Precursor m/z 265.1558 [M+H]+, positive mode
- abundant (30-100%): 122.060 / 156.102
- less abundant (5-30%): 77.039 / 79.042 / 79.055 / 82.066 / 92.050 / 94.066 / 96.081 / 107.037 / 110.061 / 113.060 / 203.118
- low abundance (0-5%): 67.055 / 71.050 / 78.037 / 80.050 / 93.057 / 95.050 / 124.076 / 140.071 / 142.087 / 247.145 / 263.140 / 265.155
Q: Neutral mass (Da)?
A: 264.1474
Q: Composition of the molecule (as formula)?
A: C14H20N2O3
Q: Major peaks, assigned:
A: 156.102 C8H14NO2+, 122.060 C7H8NO+, 77.039 C6H5+
Q: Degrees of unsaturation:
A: 6
Q: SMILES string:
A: C1CC(CC(=O)O)CCN1Cc1cccc(OC)n1
Q: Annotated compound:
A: 2-{1-[(6-methoxypyridin-2-yl)methyl]piperidin-4-yl}acetic acid
Q: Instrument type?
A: Bruker timsTOF Pro 2
Q: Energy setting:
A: 40 eV
Q: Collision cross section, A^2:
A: 161.3
